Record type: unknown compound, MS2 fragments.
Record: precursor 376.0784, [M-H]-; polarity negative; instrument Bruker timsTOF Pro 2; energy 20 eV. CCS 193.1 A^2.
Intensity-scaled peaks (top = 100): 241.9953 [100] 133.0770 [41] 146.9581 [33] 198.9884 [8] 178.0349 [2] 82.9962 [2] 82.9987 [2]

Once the [M-H]- adduct is accounted for, M = 376.0784 + 1.0073 = 377.0857 Da.
We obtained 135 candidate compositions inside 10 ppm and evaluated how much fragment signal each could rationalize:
C14H17F2N3O5S -0.1 ppm, 100%
C12H19F4N3O2S2 +0.5 ppm, 100%
C12H20ClN7OS2 -0.7 ppm, 100%
C17H19N3O3S2 -2.9 ppm, 100%
C11H18F3N3O6S -3.1 ppm, 100%
Parsimony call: C17H19N3O3S2 (-2.9 ppm, RDBE 10) beats C14H17F2N3O5S, which covers the fragments equally but needs more heteroatom kinds.
Peak-by-peak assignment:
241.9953 C9H8NO3S2-, loss of C8H10N2
198.9884 C8H7O2S2-, loss of C9H11N3O
146.9581 C4H3O2S2-, loss of C13H15N3O
133.0770 C8H9N2-, loss of C9H9NO3S2
Identified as CC1CC(NC(=O)Nc2cccc(C3CC3)n2)c2ccsc2S1(=O)=O (molecular formula C17H19N3O3S2).
